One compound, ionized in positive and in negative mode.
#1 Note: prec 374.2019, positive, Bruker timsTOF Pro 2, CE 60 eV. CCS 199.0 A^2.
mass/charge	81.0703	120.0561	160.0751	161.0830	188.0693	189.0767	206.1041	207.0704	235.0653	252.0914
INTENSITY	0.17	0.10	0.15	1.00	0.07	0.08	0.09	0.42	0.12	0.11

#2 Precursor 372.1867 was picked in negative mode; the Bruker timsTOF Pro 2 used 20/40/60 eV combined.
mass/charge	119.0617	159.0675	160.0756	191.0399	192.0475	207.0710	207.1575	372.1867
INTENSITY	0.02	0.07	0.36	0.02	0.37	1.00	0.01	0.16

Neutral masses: 373.1946 from 374.2019 as [M+H]+; 373.1940 from 372.1867 as [M-H]-.
Formula	C19H27N5OS
Fragments	from the [M-H]- precursor, 207.0710 C9H11N4S-, 159.0675 C8H7N4-
Smiles	n1c(SC)nc2nc(C)c(CC(=O)NC(C)C3CC4CCC3C4)c(C)n12
